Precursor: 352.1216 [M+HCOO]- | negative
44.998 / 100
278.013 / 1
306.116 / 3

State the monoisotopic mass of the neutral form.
307.1242
Top-ranked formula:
C16H21NO3S
What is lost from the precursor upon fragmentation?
CH2O2 (formic acid from the adduct) to 306.116
What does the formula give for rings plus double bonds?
7
Which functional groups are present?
amide, alcohol, furan, thiophene
Structure, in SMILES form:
Cc1cc(C(=O)NCCC(CCO)c2cccs2)c(C)o1
MS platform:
Orbitrap ID-X
Which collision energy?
20% (normalized)
